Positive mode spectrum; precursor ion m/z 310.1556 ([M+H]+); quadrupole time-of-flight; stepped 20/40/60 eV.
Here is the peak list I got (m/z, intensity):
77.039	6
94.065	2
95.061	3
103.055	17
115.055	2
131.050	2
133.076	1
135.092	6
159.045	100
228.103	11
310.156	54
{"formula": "C18H19N3O2", "smiles": "Cc1c(C(=O)N2CCCC2c2cnn(C)c2)oc2ccccc12", "name": "1-methyl-4-[1-(3-methyl-1-benzofuran-2-carbonyl)pyrrolidin-2-yl]-1H-pyrazole"}
